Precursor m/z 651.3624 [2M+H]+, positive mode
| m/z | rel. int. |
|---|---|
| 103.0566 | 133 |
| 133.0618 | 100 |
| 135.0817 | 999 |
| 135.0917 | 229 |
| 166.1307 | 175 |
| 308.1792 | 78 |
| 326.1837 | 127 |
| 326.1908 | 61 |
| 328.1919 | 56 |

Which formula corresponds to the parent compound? C19H23N3O2. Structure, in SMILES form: Cc1cc(C2CCCN(C(=O)Cc3ccc4c(c3)CCO4)C2)n[nH]1. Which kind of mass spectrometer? Bruker timsTOF Pro 2. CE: 60 eV.
